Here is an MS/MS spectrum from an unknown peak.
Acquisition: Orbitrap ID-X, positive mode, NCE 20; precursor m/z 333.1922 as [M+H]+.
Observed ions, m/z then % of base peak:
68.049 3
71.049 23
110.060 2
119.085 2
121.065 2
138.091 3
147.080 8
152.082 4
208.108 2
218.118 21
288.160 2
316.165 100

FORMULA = C17H24N4O3
SMILES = O(CC(O)Cn1cc(C(N)C2CCCO2)nn1)c1ccccc1C
